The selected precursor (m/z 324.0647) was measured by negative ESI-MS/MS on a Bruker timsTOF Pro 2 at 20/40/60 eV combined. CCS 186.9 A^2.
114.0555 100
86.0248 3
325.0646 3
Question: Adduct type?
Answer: [M-H]-
Question: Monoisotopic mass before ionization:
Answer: 325.0717
Question: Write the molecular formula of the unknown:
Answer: C15H16ClNO5
Question: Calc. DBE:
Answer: 8
Question: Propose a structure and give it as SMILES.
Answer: O=C(O)CN(C(=O)Cc1cc(Cl)c2c(c1)OCCO2)C1CC1
Question: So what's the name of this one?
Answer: 2-[2-(8-chloro-2,3-dihydro-1,4-benzodioxin-6-yl)-N-cyclopropylacetamido]acetic acid
